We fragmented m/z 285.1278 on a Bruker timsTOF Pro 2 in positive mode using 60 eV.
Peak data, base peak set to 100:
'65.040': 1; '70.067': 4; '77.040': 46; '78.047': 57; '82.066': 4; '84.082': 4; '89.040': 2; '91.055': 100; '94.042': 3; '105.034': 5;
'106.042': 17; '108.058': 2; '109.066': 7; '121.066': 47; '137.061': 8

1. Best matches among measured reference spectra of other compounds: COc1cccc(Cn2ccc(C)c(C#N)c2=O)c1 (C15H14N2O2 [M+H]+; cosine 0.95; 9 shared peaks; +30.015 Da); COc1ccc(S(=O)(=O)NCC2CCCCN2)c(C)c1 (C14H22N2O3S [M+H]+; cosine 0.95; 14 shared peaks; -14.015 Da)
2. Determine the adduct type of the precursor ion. [M+H]+
3. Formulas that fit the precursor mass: C8H15F3N6O2 (-1.2 ppm), C11H14F2N6O (+2.8 ppm), C13H20N2O3S (+3.7 ppm), C10H18F2N2O5 (+7.6 ppm); 31 CHNOPSFCl formulas within 10 ppm
4. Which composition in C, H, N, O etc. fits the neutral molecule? C13H20N2O3S
5. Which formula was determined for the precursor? C13H21N2O3S+
6. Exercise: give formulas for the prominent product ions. 121.066 C8H9O+, 109.066 C7H9O+, 106.042 C7H6O+, 105.034 C7H5O+, 91.055 C7H7+, 82.066 C5H8N+, 78.047 C6H6+, 77.040 C6H5+
7. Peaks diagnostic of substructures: 77.040 = phenyl, 70.067 = pyrrolinium (proline/pyrrolidine immonium)
8. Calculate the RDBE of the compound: 5
9. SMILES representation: COc1ccc(S(=O)(=O)N2CCCC2CN)c(C)c1
10. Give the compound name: 1-[1-(4-methoxy-2-methylbenzenesulfonyl)pyrrolidin-2-yl]methanamine
